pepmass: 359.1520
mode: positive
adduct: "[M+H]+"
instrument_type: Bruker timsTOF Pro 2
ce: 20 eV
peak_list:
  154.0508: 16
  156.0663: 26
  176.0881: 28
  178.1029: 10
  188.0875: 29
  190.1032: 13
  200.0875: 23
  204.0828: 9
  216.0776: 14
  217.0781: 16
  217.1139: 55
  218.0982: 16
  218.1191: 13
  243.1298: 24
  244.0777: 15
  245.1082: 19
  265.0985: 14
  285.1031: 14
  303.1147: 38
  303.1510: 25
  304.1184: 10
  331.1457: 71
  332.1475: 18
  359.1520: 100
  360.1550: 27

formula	C18H19FN4O3
groups	amide; alcohol; benzene ring; aryl fluoride
smiles	O=C(c1cn(C2COCC2O)nn1)N1CC2(CCC2)c2c(F)cccc21
